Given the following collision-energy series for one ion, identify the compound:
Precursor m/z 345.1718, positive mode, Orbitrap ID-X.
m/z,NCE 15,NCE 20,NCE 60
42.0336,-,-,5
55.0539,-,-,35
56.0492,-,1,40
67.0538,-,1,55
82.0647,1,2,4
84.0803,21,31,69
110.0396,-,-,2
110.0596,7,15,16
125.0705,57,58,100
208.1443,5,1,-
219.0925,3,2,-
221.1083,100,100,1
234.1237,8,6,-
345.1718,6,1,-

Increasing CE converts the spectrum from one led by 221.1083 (C12H14FN2O+) to one led by 125.0705 (C6H9N2O+).
Question: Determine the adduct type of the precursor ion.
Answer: [M+H]+
Question: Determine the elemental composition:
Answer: C18H21FN4O2
Question: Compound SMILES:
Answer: CCc1cnc(OC2CCN(C(=O)Nc3ccccc3F)CC2)nc1
